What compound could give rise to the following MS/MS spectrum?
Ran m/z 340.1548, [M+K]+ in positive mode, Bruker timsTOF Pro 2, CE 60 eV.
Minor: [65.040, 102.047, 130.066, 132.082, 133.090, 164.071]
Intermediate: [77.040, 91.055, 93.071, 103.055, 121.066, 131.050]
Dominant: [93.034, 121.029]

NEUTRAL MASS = 301.1903
PRECURSOR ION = C16H23KN5O+
FORMULA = C16H23N5O
GROUPS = alcohol, tertiary amine, pyridine
SMILES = OCC1CCCCN(Cc2cn(Cc3cccnc3)nn2)C1
NAME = [1-({1-[(pyridin-3-yl)methyl]-1H-1,2,3-triazol-4-yl}methyl)azepan-3-yl]methanol
